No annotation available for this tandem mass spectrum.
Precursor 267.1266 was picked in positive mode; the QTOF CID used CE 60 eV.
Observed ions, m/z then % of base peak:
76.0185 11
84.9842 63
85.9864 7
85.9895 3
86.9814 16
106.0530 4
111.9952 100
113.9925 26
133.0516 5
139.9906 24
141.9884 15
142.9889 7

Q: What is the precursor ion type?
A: [M+H-H2O]+
Q: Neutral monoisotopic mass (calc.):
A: 284.1292
Q: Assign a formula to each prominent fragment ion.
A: 139.9906 C6H3ClNO+; 111.9952 C5H3ClN+; 106.0530 C6H6N2+; 76.0185 C5H2N+
Q: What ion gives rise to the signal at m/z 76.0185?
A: C5H2N+
Q: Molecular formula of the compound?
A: C14H21ClN2O2
Q: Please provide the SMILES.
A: CCC(CC)(CCO)CNC(=O)c1ccncc1Cl
